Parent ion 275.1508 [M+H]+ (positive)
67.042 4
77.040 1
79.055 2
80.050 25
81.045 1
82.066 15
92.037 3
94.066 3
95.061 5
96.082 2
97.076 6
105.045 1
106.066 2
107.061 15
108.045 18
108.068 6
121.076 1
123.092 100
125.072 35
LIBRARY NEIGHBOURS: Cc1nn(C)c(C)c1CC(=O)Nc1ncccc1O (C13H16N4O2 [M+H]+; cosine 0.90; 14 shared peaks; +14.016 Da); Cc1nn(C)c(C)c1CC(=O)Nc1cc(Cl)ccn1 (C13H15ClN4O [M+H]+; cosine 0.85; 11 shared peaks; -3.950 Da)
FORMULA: C14H18N4O2
FRAGMENTS: 125.072 C6H9N2O+, 123.092 C7H11N2+, 108.045 C6H6NO+, 82.066 C5H8N+, 80.050 C5H6N+
SMILES: Cc1ccc(O)c(NC(=O)C(C)c2c(C)n[nH]c2C)n1
INSTRUMENT: Bruker timsTOF Pro 2
COLLISION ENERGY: 60 eV
CCS: 163.9
